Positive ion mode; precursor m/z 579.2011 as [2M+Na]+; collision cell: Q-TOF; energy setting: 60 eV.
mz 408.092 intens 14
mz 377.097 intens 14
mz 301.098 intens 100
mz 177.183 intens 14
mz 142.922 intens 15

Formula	C14H15FN2O3
